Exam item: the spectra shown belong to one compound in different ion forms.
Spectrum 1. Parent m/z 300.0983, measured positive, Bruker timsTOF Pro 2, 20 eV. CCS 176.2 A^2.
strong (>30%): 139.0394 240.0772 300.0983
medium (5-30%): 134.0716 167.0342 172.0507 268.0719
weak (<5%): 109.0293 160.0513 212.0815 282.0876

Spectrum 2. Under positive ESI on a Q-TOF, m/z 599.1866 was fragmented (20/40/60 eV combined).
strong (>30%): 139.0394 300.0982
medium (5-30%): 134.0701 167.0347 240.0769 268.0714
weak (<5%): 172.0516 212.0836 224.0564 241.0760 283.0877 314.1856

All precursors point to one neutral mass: 299.0910 from 300.0983 as [M+H]+; 299.0897 from 599.1866 as [2M+H]+.
Formula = C15H13N3O4
Fragments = from the [2M+H]+ precursor, 300.0982 C15H14N3O4+; 268.0714 C14H10N3O3+; 240.0769 C13H10N3O2+; 139.0394 C7H7O3+; 134.0701 C7H8N3+
Smiles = COC(=O)Cc1occc1C(=O)Nc1ccc2[nH]ncc2c1
